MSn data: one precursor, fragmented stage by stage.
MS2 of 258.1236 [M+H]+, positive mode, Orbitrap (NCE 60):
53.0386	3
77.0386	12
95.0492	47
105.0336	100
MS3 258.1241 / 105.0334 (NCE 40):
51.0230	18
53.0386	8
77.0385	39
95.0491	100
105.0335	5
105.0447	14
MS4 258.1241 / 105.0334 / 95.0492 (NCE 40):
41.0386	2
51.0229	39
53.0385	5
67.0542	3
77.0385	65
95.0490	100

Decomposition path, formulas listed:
C14H16N3O2+, minus C7H11N3O gives C7H5O+
formula: C14H15N3O2
smiles: Cc1nnc(C2CCCN2C(=O)c2ccccc2)o1
